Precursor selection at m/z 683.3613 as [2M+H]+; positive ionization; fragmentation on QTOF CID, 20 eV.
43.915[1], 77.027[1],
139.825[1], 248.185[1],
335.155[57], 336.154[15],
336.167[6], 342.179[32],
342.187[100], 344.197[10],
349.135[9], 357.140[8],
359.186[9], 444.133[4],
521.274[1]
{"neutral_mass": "341.1773", "formula": "C16H27N3O3S", "precursor_ion": "C32H55N6O6S2+", "smiles": "CC1CN(C)CCN1CCOc1ccc(S(=O)(=O)N(C)C)cc1"}
